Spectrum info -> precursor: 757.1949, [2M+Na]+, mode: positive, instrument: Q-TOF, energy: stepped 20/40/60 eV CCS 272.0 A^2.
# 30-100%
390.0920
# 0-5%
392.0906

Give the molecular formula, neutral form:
C16H21N3O3S2
